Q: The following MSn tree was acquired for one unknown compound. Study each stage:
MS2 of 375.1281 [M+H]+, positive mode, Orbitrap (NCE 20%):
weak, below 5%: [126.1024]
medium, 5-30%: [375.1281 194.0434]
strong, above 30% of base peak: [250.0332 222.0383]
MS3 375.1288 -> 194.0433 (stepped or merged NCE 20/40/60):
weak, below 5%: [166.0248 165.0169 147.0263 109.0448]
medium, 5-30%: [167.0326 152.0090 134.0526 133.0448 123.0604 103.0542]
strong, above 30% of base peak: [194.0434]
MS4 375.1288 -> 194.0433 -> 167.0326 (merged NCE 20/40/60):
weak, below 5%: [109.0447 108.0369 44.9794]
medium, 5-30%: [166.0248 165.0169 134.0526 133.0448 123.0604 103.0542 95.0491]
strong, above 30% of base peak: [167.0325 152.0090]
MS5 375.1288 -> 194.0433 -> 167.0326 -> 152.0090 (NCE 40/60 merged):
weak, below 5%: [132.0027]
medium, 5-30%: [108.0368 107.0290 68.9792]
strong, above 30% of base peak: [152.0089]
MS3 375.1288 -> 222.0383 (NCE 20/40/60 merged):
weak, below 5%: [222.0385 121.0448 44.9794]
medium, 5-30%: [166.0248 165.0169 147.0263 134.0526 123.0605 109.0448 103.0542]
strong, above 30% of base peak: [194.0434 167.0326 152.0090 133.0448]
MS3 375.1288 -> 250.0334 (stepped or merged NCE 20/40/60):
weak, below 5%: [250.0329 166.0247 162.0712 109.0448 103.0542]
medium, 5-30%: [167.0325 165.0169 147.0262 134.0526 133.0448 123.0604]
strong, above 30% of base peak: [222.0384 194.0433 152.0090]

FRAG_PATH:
C18H20FN4O2S+ -(C8H11N3O2)-> C10H9FNS+ -(CHN)-> C9H8FS+ -(CH3)-> C8H5FS+
C18H20FN4O2S+ -(C7H11N3O)-> C11H9FNOS+
C18H20FN4O2S+ -(C6H11N3)-> C12H9FNO2S+
1. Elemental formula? C18H19FN4O2S
2. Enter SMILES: CCc1nn(C)cc1NC(=O)Cn1c(-c2ccc(F)cc2)c(C)sc1=O
